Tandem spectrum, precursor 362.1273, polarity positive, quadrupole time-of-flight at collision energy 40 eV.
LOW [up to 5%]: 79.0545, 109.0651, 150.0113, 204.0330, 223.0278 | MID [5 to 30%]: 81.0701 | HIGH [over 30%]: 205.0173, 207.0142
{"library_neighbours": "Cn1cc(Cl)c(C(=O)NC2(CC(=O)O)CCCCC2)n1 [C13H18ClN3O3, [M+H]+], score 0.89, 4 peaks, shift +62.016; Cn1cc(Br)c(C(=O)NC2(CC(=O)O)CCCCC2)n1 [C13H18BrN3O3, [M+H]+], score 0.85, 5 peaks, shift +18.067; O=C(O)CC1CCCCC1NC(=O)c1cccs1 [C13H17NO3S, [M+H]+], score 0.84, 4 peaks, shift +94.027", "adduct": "[M+H]+", "candidate_formulas": "C18H20ClN3O3 (+2.0 ppm), C12H21F2NO9 (+4.4 ppm), C13H26ClFNO5P (-5.8 ppm), C15H21ClF5NO (-8.7 ppm); 90 CHNOPSFCl formulas within 10 ppm", "formula": "C18H20ClN3O3", "smiles": "COC(=O)C1CCC(NC(=O)c2cn(-c3cccc(Cl)c3)cn2)CC1"}
